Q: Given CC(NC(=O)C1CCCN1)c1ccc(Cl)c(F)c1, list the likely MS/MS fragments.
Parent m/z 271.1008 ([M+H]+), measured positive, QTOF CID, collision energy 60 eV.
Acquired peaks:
S over 30%: 70.065 [C4H8N+]	75.023 [C6H3+]	101.039 [C8H5+]	102.046 [C8H6+]
M 5 to 30%: 95.029 [C6H4F+]	96.037 [C6H5F+]	121.045 [C8H6F+]	122.053 [C8H7F+]	137.015 [C8H6Cl+]
W up to 5%: 68.050 [C4H6N+]	74.016 [C6H2+]	129.045
